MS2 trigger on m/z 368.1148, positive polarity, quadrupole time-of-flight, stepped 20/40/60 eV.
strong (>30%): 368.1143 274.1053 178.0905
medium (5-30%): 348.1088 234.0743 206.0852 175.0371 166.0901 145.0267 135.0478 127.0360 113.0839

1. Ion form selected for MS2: [M+H]+
2. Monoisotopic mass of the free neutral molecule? 367.1065
3. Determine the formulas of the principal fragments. 274.1053 C13H15F3NO2+, 178.0905 C7H16NO2S+, 145.0267 C7H4F3+
4. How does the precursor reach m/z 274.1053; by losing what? C2H6O2S
5. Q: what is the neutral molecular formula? C15H20F3NO4S
6. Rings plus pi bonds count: 5
7. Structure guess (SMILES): CCS(=O)(=O)CC(C)N(C)C(=O)COc1ccc(C(F)(F)F)cc1
